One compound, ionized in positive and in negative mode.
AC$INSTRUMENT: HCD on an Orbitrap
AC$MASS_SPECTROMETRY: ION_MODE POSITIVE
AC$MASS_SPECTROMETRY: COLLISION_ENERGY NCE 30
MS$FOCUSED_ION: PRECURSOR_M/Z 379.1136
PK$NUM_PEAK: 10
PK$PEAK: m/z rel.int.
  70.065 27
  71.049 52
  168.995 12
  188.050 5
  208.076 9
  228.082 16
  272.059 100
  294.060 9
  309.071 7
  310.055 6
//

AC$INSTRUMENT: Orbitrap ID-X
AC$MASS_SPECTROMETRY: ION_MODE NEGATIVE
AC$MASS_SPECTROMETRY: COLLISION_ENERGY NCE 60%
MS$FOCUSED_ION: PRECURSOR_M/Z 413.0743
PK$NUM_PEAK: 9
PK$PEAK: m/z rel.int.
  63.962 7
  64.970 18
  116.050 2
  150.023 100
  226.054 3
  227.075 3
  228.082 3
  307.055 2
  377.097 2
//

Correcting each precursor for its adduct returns 378.1063 from 379.1136 as [M+H]+, 378.1049 from 413.0743 as [M+Cl]-.
1. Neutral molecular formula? C18H19FN2O4S
2. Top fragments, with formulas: from the [M+H]+ precursor, 228.082 C14H11FNO+, 208.076 C14H10NO+, 168.995 C7H5O3S+, 71.049 C4H7O+, 70.065 C4H8N+
3. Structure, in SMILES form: Cc1cc(NC(=O)c2cccc(S(=O)(=O)NC3CCOC3)c2)ccc1F
